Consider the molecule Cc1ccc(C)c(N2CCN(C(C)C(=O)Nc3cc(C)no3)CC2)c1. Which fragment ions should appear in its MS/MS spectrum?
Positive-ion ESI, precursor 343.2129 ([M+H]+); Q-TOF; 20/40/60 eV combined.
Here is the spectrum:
84.081 = 12
105.070 = 3
132.081 = 6
144.081 = 5
145.088 = 8
148.113 = 7
160.113 = 21
187.124 = 3
188.131 = 14
202.147 = 5
217.171 = 100
343.213 = 41
